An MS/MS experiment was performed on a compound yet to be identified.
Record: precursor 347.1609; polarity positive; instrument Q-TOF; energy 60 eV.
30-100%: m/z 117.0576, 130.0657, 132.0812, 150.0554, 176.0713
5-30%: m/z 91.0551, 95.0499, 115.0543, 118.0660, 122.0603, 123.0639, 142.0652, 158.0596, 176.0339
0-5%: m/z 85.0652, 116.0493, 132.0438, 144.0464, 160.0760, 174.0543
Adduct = [M+H]+
Neutral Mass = 346.1529
Precursor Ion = C18H23N2O5+
Diagnostic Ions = 91.0551 = benzyl/tropylium
Formula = C18H22N2O5
Smiles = COC1(CC(=O)NC2CCc3cc(C(=O)O)ccc3NC2=O)CCC1
Name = 3-[2-(1-methoxycyclobutyl)acetamido]-2-oxo-2,3,4,5-tetrahydro-1H-1-benzazepine-7-carboxylic acid
